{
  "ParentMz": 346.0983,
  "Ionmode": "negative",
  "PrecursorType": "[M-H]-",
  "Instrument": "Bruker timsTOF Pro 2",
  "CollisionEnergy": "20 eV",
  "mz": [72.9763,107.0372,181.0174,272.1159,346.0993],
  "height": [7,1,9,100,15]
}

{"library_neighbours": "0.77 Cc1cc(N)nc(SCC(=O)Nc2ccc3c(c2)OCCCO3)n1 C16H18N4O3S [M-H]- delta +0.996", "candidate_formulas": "C15H17N5O3S (+1.1 ppm), C17H18ClF4N (-2.3 ppm), C10H18ClN9OS (+3.5 ppm); 81 CHNOPSFCl formulas within 10 ppm", "formula": "C15H17N5O3S", "smiles": "c1(N)cc(N)nc(SCC(=O)Nc2ccc3c(c2)OCCCO3)n1"}
